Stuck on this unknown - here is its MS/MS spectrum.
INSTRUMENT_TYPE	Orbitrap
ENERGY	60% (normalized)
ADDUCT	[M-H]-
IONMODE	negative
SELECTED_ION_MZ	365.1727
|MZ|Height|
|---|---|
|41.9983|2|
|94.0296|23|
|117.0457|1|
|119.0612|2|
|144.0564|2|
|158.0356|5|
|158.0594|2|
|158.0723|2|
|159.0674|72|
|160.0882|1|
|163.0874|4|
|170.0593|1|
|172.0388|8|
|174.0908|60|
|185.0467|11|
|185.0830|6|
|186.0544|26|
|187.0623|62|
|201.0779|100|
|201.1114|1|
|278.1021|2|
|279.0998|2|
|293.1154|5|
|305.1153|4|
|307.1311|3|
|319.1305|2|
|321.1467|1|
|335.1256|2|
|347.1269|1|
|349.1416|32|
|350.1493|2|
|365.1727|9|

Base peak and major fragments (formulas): 349.1416 C18H17N6O2-, 201.0779 C10H9N4O-, 187.0623 C9H7N4O-, 186.0544 C9H6N4O-, 185.0830 C10H9N4-, 185.0467 C9H5N4O-, 174.0908 C9H10N4-, 159.0674 C8H7N4-
Identify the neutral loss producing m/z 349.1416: CH4
What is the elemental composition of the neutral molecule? C19H22N6O2
Note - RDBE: 12
SMILES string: CN(C)c1nc2ccc(NC(=O)c3cncc(N4CCOCC4)c3)cc2[nH]1
